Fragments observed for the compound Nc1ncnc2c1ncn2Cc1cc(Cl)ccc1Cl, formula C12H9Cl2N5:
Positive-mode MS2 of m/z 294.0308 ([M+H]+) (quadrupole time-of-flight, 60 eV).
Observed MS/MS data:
strong (>30%): 123.0004 158.9770
medium (5-30%): 89.0393 99.0001 124.0078 132.9613
weak (<5%): 72.9852 96.9845
Collision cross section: 162.9
